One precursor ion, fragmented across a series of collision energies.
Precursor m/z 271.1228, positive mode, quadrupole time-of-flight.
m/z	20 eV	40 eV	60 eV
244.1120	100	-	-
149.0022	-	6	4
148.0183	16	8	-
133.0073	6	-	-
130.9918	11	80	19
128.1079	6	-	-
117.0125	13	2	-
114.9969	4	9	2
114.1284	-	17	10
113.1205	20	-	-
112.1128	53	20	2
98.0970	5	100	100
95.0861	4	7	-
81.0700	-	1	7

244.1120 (C10H18N3O2S+) rules the low-energy spectrum, and 98.0970 (C6H12N+) rules the high-energy one.
ADDUCT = [M+H]+
FORMULA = C11H18N4O2S
SMILES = CCCC(C#N)(CCC)NS(=O)(=O)c1c[nH]cn1
